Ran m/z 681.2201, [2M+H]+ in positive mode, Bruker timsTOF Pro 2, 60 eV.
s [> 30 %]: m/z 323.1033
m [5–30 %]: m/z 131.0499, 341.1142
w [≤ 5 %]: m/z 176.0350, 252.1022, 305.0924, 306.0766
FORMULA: C18H16N2O5
GROUPS: carboxylic acid, amide, lactam, benzene ring
NAME: 3-{2-[(3-oxo-3,4-dihydro-2H-1,4-benzoxazin-6-yl)formamido]ethyl}benzoic acid
SMILES: O=C1COc2ccc(C(=O)NCCc3cccc(C(=O)O)c3)cc2N1
